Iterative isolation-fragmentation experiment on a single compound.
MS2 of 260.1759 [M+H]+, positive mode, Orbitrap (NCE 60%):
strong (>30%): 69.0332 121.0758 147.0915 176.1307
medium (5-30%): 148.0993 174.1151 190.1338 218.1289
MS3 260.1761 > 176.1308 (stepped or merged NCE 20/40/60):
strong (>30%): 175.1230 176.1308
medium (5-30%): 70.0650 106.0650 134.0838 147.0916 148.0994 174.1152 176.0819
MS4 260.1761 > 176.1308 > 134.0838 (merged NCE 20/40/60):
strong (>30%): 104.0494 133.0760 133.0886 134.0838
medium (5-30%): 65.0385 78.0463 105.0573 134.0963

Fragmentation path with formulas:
C15H22N3O+ -(C4H6NO)-> C11H16N2+ -(C3H6)-> C8H10N2+
Question: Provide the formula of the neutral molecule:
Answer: C15H21N3O
Question: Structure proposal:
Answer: Cc1cc(CNC(=O)C2CC2)cc(N2CCCC2)n1
